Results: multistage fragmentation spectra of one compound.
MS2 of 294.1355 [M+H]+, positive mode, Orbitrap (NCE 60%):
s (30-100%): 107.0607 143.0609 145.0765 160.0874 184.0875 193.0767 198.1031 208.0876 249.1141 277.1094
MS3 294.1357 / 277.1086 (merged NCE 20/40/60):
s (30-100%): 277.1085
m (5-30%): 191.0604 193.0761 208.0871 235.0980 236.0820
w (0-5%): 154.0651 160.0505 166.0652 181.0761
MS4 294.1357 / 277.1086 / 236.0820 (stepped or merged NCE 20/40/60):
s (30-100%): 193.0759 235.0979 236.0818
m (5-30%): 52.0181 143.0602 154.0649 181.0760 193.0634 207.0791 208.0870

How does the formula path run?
C16H16N5O+, minus H3N gives C16H13N4O+, minus C2H3N gives C14H10N3O+
{"formula": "C16H15N5O", "smiles": "Cc1ccc2ncnc(N3Cc4nc(C)[nH]c(=O)c4C3)c2c1"}
